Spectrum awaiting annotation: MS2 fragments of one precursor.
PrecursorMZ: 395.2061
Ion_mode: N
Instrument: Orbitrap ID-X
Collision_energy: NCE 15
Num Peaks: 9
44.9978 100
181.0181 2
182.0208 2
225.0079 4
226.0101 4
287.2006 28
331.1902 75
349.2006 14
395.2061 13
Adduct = [M+HCOO]-
Formula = C20H30O5
Smiles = C=C1CCC2C(C)(CO)C(O)CCC2(C)C1CC=C1C(=O)OCC1O
Name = Andrographolide
